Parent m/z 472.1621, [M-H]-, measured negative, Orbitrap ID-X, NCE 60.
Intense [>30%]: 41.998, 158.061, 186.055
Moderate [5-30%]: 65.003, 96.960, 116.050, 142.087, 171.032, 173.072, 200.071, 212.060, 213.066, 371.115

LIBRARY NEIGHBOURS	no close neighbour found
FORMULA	C25H23N5O5
PRECURSOR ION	C25H22N5O5-
FRAGMENTS	213.066 C12H9N2O2-, 212.060 C12H8N2O2-, 186.055 C11H8NO2-, 173.072 C10H9N2O-, 158.061 C10H8NO-, 116.050 C8H6N-, 41.998 CNO-
GROUPS	amide, imide, urea, benzene ring, pyridine, furan
SMILES	Cc1cc(-c2cc(C(=O)NCc3cccc(C4(C)NC(=O)NC4=O)c3)c3c(C)noc3n2)c(C)o1
